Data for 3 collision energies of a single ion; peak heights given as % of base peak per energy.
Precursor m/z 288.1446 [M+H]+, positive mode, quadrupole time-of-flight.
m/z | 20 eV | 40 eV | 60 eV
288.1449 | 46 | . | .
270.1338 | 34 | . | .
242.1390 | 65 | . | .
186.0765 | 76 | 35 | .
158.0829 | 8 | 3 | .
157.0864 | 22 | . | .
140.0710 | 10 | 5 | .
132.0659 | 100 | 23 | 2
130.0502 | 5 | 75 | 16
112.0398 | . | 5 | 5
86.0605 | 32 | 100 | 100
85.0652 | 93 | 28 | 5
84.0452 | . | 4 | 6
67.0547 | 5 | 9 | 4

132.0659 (C5H10NO3+) rules the low-energy spectrum, and 86.0605 (C4H8NO+) rules the high-energy one.
{"formula": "C13H21NO6", "smiles": "O=C(O)C1COCCN1C(=O)CCOCC1CCCO1"}
